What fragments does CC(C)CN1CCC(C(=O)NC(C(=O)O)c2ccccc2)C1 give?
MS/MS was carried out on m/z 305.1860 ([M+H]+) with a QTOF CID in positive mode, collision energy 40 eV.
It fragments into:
strong (>30%): 154.123 [C9H16NO+] 98.061 [C5H8NO+] 70.065 [C4H8N+]
medium (5-30%): 305.186 [C17H25N2O3+] 152.071 [C8H10NO2+] 135.045 [C8H7O2+] 126.128 [C8H16N+] 107.050 [C7H7O+] 106.066 [C7H8N+] 86.097 [C5H12N+] 84.081 [C5H10N+] 79.055 [C6H7+] 69.034 [C4H5O+] 68.050 [C4H6N+]
weak (<5%): 259.180 [C16H23N2O+] 91.055 [C7H7+]
